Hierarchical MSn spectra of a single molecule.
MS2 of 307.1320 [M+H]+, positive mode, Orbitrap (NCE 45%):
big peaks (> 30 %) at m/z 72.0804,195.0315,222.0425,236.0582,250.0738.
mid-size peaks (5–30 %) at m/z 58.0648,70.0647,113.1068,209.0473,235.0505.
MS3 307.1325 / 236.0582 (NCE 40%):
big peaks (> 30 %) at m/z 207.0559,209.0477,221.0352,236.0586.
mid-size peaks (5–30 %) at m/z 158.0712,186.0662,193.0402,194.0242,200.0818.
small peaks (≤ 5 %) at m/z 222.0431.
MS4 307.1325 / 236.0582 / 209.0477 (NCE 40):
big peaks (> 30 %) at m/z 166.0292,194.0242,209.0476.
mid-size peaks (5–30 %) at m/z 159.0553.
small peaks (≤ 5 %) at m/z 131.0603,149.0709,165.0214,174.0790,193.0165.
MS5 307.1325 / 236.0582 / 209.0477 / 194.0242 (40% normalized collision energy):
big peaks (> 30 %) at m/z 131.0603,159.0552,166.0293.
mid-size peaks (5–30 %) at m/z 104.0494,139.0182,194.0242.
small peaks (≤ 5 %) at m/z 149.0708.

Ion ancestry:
C15H20ClN4O+, minus C4H9N gives C11H11ClN3O+, minus CHN gives C10H10ClN2O+, minus CH3 gives C9H7ClN2O+
What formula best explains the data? C15H19ClN4O. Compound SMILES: COc1cc2ncnc(N3CCCN(C)CC3)c2cc1Cl.
